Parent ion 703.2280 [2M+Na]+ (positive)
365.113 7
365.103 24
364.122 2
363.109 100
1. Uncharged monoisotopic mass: 340.1190
2. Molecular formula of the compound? C16H21ClN2O4
3. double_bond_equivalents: 7
4. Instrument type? Bruker timsTOF Pro 2
5. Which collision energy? 20 eV
6. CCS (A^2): 241.2
